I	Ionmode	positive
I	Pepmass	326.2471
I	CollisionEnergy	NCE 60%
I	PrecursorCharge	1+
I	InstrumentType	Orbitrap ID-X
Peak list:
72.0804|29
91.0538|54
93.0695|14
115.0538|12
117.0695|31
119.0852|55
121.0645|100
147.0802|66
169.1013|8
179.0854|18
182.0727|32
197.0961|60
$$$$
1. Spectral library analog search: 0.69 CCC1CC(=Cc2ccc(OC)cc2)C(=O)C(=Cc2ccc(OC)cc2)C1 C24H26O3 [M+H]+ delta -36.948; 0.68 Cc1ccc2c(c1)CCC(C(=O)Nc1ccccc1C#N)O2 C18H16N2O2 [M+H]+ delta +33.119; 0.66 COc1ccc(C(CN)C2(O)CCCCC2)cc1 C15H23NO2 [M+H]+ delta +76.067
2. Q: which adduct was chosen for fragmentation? [M+H]+
3. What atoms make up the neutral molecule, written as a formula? C22H31NO
4. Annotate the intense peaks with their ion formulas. 197.0961 C14H13O+, 147.0802 C10H11O+, 121.0645 C8H9O+, 119.0852 C9H11+, 91.0538 C7H7+
5. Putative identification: tolterodine
6. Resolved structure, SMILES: Cc1ccc(O)c(C(CCN(C(C)C)C(C)C)c2ccccc2)c1
